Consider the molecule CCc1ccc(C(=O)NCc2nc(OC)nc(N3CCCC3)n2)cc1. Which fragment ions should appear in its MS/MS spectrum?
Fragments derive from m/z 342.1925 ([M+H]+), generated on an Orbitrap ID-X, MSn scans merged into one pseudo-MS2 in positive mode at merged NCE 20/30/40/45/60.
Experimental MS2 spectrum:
342.1922 771 C18H24N5O2+
324.1818 152 C18H22N5O+
267.1605 57
230.1289 233
133.0756 241
133.0646 999 C9H9O+
123.0802 118
111.0915 149
110.0963 57
105.0697 150 C8H9+
105.0446 129
103.0541 339 C8H7+
95.0490 485
79.0541 618 C6H7+
77.0385 202 C6H5+
69.0446 159
65.0385 50
58.0650 185 C3H8N+
53.0385 74 C4H5+
51.0229 114 C4H3+
